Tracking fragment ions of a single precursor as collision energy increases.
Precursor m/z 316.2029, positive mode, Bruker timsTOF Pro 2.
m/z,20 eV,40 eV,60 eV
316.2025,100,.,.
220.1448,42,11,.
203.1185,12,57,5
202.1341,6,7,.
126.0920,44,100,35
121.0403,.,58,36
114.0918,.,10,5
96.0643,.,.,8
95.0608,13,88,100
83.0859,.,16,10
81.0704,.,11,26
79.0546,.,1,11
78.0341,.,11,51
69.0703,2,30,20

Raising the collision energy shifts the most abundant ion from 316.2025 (C18H26N3O2+) to 95.0608 (C5H7N2+).
What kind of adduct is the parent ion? [M+H]+. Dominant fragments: 220.1448 C12H18N3O+; 203.1185 C12H15N2O+; 126.0920 C7H12NO+; 121.0403 C6H5N2O+; 114.0918 C6H12NO+; 95.0608 C5H7N2+; 83.0859 C6H11+; 81.0704 C6H9+. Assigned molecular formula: C18H25N3O2. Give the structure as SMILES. C1CC(NC(=O)C2CCCC2)CCC1C(=O)Nc1cccnc1.
